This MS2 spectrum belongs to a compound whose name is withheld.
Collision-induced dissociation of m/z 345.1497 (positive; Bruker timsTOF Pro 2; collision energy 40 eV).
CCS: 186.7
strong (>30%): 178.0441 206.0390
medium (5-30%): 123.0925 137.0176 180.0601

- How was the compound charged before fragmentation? [M+H]+
- Formula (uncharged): C16H20N6OS
- What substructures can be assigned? amide; pyrazole; thiazole
- 2D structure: Cc1nc(-c2cnn(C)c2)sc1C(=O)NCC(C)Cn1cccn1
